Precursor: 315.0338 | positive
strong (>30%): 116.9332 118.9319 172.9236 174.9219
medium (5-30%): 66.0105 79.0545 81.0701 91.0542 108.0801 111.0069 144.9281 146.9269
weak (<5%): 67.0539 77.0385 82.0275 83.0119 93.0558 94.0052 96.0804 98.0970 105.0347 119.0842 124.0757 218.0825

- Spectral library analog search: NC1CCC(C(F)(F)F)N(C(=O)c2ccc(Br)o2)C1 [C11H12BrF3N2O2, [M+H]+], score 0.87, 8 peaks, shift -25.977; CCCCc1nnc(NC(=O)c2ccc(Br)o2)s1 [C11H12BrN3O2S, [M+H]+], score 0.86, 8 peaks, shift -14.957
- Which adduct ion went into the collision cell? [M+H]+
- What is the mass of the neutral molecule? 314.0266
- Which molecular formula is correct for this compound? C12H15BrN2O3
- What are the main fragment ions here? 172.9236 C5H2BrO2+; 144.9281 C4H2BrO+; 116.9332 C3H2Br+; 108.0801 C7H10N+; 91.0542 C7H7+; 81.0701 C6H9+; 79.0545 C6H7+; 66.0105 C4H2O+
- What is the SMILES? CC1CCC(C(N)=O)CN1C(=O)c1ccc(Br)o1
- MS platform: Bruker timsTOF Pro 2
- Which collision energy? 60 eV
- CCS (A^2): 156.8
